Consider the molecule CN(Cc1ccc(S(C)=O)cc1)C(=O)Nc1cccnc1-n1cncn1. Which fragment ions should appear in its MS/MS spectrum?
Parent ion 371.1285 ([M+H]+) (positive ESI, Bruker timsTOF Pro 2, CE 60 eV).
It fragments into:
5-30%	77.0396; 91.0299; 119.0248; 133.0500; 134.0380; 161.0465; 188.0576
above 30% of base peak	107.0499
Collision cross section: 175.1
